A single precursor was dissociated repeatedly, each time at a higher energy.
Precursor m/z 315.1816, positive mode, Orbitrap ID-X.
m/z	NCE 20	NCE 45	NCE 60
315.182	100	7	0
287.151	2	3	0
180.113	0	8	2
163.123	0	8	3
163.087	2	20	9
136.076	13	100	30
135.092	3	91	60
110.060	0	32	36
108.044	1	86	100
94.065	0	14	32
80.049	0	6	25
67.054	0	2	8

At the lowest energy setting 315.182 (C17H23N4O2+) is the base peak; at the highest, 108.044 (C6H6NO+) is.
Adduct	[M+H]+
Fragments	163.087 C9H11N2O+; 136.076 C8H10NO+; 135.092 C8H11N2+; 110.060 C6H8NO+; 108.044 C6H6NO+; 94.065 C6H8N+; 80.049 C5H6N+
Formula	C17H22N4O2
Smiles	CCOc1ncccc1CNC(=O)C1CCc2nc(C)[nH]c2C1
